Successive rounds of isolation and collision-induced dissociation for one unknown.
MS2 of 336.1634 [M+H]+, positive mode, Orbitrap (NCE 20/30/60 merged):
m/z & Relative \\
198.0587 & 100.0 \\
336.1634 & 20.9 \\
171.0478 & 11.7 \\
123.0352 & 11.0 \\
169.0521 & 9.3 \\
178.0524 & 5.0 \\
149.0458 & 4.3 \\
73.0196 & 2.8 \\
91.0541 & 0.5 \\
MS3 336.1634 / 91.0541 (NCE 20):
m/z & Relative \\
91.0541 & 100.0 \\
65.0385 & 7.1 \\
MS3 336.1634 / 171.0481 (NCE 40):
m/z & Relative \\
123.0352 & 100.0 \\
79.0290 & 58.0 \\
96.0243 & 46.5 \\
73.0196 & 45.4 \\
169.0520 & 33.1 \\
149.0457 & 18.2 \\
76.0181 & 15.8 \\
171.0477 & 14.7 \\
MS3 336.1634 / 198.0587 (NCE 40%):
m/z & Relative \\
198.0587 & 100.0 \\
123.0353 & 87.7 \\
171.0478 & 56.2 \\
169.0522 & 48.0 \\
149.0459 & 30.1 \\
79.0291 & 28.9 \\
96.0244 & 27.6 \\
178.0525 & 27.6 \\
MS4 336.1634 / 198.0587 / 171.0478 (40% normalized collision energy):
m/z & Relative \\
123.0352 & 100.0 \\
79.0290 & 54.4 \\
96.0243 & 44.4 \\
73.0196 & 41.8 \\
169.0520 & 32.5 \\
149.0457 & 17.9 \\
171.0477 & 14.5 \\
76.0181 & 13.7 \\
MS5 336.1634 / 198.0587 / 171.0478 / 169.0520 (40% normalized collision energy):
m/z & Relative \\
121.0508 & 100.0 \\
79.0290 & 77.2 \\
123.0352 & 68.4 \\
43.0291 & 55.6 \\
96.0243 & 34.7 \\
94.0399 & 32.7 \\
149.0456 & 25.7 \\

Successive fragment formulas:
C16H20F2N5O+, minus C9H13F2N5O gives C7H7+
C16H20F2N5O+, minus C10H15NO gives C6H5F2N4+
C16H20F2N5O+, minus C9H14O gives C7H6F2N5+, minus CHN gives C6H5F2N4+
formula: C16H19F2N5O
smiles: FC(F)c1nnc2ccc(N3CC4(CCOCC4)C3C3CC3)nn12
